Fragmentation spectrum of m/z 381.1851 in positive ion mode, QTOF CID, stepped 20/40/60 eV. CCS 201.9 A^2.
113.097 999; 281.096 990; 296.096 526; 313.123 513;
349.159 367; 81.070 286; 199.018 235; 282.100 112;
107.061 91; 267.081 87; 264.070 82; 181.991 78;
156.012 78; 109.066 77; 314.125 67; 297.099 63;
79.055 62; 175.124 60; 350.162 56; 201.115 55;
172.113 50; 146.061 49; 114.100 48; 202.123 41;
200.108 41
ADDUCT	[M+H]+
FORMULA	C19H28N2O4S
SMILES	C1(NS(=O)(=O)c2ccc(NC(=O)C3(OC)CCCCC3)cc2)CCCC1
